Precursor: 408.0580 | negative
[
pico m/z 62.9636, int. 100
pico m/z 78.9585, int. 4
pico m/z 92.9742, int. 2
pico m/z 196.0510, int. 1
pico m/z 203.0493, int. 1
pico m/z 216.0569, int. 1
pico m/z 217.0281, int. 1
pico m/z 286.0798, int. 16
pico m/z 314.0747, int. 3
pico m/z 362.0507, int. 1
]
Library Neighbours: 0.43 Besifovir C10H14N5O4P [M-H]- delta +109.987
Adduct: [M-H]-
Neutral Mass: 409.0651
Formula: C14H15F3N3O6P
Fragments: 286.0798 C12H11F3N3O2-, 78.9585 O3P-, 62.9636 O2P-
Class: Organoheterocyclic compounds > Diazanaphthalenes > Benzodiazines
Smiles: O=c1[nH]c2cc(C(F)(F)F)c(N3CCOCC3)cc2n(CP(=O)(O)O)c1=O
Name: Fanapanel
Instrument: Orbitrap ID-X
Collision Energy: NCE 60
